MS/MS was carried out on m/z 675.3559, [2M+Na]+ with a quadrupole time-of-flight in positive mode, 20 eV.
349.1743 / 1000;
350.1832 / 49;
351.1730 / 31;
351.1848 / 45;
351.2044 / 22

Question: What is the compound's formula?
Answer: C16H26N2O5
